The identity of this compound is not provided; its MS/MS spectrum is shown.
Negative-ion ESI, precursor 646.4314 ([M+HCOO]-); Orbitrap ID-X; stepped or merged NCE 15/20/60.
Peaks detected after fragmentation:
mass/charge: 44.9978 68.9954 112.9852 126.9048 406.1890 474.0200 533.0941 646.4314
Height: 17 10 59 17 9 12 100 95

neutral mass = 601.4342
precursor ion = C37H60NO8-
fragments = 44.9978 CHO2-
formula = C36H59NO6
rdbe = 8
groups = ester, alcohol, primary amine, steroid-type tetracycle
smiles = C1CC(C(=C)C)C2C3CCC4C5(C)CCC(OC(C)=O)C(C)(C)C5CCC4(C)C3(C)CCC12C(=O)OCC(N)(CO)CO
